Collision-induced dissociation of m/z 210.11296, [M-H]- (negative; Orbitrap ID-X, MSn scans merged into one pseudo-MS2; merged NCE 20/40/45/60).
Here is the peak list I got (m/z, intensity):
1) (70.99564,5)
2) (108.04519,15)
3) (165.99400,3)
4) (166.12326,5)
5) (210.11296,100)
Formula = C11H17NO3
Smiles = C1CCCC(N2CC(C(=O)O)CC2=O)C1
